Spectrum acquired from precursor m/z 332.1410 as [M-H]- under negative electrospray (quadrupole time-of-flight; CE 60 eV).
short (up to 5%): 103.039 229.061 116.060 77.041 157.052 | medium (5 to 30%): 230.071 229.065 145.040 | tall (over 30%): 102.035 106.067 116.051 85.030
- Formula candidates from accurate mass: C20H19N3O2 (+1.6 ppm), C18H24NO3P (-3.3 ppm), C12H23N5O4S (+3.6 ppm), C19H24ClNO2 (-3.8 ppm), C14H27ClF3NS (-6.6 ppm); 47 CHNOPSFCl formulas within 10 ppm
- Composition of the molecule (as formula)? C20H19N3O2
- Fragment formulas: 230.071 C15H8N3-; 157.052 C10H7NO-; 145.040 C8H5N2O-; 116.051 C8H6N-; 106.067 C7H8N-; 102.035 C7H4N-; 77.041 C6H5-
- What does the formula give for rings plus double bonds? 13
- Functional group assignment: amide; nitrile; benzene ring
- Translate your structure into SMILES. CN(C(=O)C1CC1)c1ccccc1C(=O)NCc1ccc(C#N)cc1
